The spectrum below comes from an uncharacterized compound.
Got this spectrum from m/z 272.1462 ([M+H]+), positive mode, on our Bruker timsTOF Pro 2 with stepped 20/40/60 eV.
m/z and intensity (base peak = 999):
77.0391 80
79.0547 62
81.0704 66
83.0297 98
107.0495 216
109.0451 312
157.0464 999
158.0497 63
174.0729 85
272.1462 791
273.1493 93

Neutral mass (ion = [M+H]+): 272.1462 - 1.0073 = 271.1389 Da.
Formula: C14H19F2NO2, +2.0 ppm, RDBE 5 (one of 13 candidates at 10 ppm).
Here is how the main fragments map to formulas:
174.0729 C8H10F2NO+, loss of C6H10O
157.0464 C8H7F2O+, loss of C6H13NO
109.0451 C7H6F+, loss of C7H14FNO2
107.0495 C7H7O+, loss of C7H13F2NO
77.0391 C6H5+, loss of C8H15F2NO2; phenyl
Suggested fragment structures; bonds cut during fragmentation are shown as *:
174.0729 *NCc1cccc(OC(F)F)c1
157.0464 *Cc1cccc(OC(F)F)c1
107.0495 *Cc1cccc(O*)c1
77.0391 *c1cccc(*)c1
Match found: C14H19F2NO2 / c1(CNC2CCC(CO)C2)cccc(OC(F)F)c1
Stereochemistry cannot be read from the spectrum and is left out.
